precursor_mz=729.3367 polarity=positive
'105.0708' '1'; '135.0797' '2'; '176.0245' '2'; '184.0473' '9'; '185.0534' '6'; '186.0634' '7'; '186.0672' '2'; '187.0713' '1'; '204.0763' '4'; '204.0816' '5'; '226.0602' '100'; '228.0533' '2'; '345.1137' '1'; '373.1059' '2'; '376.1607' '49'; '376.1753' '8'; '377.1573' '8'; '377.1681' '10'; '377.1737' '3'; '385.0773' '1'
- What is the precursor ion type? [2M+Na]+
- Determine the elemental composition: C20H23N3O3
- Functional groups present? amide, lactam, benzene ring, pyridine
- Give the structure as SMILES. C(Oc1ccccc1C(C)CC)C(=O)N1CC(=O)Nc2c(C)ccnc21
- Instrument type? Bruker timsTOF Pro 2
- Which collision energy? 60 eV
- CCS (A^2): 268.6
